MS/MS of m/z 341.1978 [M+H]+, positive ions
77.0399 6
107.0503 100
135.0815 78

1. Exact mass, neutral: 340.1899
2. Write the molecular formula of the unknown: C19H24N4O2
3. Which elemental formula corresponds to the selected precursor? C19H25N4O2+
4. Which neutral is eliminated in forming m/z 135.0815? C10H14N4O
5. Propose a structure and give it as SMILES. CCOc1ccc(CN2CCN(C(=O)c3cnc(C)cn3)CC2)cc1
6. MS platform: Bruker timsTOF Pro 2
7. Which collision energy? 20/40/60 eV combined
8. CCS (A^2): 192.6
